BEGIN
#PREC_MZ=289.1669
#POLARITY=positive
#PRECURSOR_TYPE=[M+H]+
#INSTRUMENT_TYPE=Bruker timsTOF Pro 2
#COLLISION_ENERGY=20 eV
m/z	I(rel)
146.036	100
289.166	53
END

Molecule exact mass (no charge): 288.1586. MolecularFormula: C15H20N4O2. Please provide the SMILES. CC(C)COC1CCN(C(=O)c2cnn3cccnc23)C1. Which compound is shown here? 3-(2-methylpropoxy)-1-{pyrazolo[1,5-a]pyrimidine-3-carbonyl}pyrrolidine.
